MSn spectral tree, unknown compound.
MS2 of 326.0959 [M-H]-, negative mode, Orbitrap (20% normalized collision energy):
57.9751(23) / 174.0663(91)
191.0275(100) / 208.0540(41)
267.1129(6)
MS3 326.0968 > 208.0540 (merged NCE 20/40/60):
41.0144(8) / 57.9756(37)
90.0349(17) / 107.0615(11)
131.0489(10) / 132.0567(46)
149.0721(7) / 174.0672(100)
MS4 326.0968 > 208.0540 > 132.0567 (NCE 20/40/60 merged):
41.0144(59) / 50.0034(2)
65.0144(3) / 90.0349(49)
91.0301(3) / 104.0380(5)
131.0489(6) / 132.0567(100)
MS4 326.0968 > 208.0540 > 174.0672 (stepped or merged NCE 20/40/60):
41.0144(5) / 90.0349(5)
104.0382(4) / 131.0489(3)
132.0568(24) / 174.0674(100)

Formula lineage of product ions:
C17H16N3O2S- -(C8H6O)-> C9H10N3OS- -(H2S)-> C9H8N3O-
1. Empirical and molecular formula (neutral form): C17H17N3O2S
2. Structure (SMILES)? CC(=O)Nc1cccc(NC(=S)NC(=O)Cc2ccccc2)c1
